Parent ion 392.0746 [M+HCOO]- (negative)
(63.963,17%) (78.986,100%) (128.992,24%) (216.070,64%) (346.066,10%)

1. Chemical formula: C15H19ClFNO3S
2. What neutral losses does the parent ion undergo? CH2O2 (formic acid from the adduct) to 346.066
3. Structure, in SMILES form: C1(CS(C)(=O)=O)CCC(NC(=O)c2ccc(F)cc2Cl)CC1
4. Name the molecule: 2-chloro-4-fluoro-N-[4-(methanesulfonylmethyl)cyclohexyl]benzamide
5. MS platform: Bruker timsTOF Pro 2
6. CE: 40 eV
7. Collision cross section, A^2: 186.6
